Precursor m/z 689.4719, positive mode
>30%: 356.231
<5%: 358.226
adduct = [2M+Na]+
formula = C19H31N3O2
precursor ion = C38H62N6NaO4+
fragments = 356.231 C19H31N3NaO2+
instrument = Bruker timsTOF Pro 2
collision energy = 40 eV
ccs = 261.1
